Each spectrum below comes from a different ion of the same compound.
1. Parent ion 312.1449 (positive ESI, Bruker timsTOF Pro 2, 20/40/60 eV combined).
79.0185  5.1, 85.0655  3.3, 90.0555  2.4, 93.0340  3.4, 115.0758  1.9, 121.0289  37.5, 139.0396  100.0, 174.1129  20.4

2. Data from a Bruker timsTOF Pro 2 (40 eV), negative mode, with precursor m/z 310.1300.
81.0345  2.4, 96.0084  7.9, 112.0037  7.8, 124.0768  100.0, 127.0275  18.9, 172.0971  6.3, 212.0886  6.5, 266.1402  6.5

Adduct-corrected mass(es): 311.1376 from 312.1449 as [M+H]+, 311.1373 from 310.1300 as [M-H]-.
{"formula": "C15H21NO6", "fragments": "from the [M+H]+ precursor, 174.1129 C8H16NO3+; 139.0396 C7H7O3+; 121.0289 C7H5O2+; 93.0340 C6H5O+; 79.0185 C5H3O+", "smiles": "Cc1oc(CN(C)C(=O)COCC2CCCO2)cc1C(=O)O"}
